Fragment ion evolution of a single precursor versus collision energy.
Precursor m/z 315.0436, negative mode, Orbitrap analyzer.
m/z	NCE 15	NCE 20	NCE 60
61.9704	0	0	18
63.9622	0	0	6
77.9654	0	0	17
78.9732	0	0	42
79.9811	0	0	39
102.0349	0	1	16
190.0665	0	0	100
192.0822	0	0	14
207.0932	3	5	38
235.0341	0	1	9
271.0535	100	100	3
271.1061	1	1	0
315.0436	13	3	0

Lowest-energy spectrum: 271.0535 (C14H11N2O2S-) on top. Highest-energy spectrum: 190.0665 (C14H8N-) on top.
Question: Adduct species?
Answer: [M-H]-
Question: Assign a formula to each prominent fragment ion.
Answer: 271.0535 C14H11N2O2S-, 207.0932 C14H11N2-, 192.0822 C14H10N-, 190.0665 C14H8N-, 102.0349 C7H4N-, 61.9704 NOS-
Question: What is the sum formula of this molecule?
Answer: C15H12N2O4S
Question: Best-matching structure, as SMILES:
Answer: C1(N(C)c2ccccc2C(=O)O)=NS(=O)(=O)c2ccccc21
